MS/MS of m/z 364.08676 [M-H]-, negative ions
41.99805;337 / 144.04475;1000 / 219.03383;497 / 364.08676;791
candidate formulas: C18H15N5O2S (-1.7 ppm), C12H18Cl2FN7O (+1.8 ppm), C20H16ClN3O2 (+2.6 ppm), C19H16N3O3P (+3.0 ppm); 58 CHNOPSFCl formulas within 5 ppm
formula: C18H15N5O2S
diagnostic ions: 41.99805 = cyanate
smiles: O=C(Cc1csc(-c2ncccn2)n1)NCc1ccc2c(c1)CC(=O)N2
instrument: Orbitrap ID-X
collision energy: NCE 20
